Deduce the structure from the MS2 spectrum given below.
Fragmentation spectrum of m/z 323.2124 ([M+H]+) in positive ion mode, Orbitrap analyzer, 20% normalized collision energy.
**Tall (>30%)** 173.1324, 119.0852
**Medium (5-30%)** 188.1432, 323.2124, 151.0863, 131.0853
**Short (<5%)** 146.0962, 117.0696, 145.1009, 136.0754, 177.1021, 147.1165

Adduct [M+H]+ -> M = 323.2124 - 1.0073 = 322.2051 Da
My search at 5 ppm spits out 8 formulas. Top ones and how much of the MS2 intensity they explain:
C18H27FN2O2 -1.7 ppm, 100%
C21H26N2O +1.9 ppm, 100%
C19H31O2P -3.2 ppm, 84%
Parsimony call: C21H26N2O (+1.9 ppm, RDBE 10) beats C18H27FN2O2, which covers the fragments equally but needs more heteroatom kinds.
Assign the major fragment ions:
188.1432 C13H18N+, loss of C8H9NO
173.1324 C13H17+, loss of C8H10N2O
131.0853 C10H11+, loss of C11H16N2O
119.0852 C9H11+, loss of C12H16N2O
117.0696 C9H9+, loss of C12H18N2O
Likely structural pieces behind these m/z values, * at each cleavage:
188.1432 *N=CC(C)(C)Cc1ccc(CC)cc1
131.0853 *c1ccc(CC(*)(C)C)cc1
119.0852 *Cc1ccc(CC)cc1
117.0696 *Cc1ccc(CC)cc1
All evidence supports C21H26N2O with the connectivity CCc1ccc(CC(C)(C)C=NNC(=O)Cc2ccccc2)cc1.
FYI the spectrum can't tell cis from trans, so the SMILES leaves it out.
